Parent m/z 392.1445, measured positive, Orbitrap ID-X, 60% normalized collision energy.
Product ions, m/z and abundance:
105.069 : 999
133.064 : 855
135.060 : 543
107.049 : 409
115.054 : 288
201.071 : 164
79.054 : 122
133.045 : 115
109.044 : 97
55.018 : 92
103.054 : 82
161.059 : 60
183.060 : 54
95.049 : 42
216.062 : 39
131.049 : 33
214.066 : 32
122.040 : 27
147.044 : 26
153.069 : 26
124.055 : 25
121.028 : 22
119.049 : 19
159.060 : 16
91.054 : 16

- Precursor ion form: [M+H-H2O]+
- Suggest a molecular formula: C24H21F2NO3
- Which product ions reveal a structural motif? 109.044 = fluorobenzyl
- Rings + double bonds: 14
- What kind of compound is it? Lactams / Beta lactams
- SMILES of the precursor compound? O=C1C(CCC(O)c2ccc(F)cc2)C(c2ccc(O)cc2)N1c1ccc(F)cc1
- Name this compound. Ezetimibe
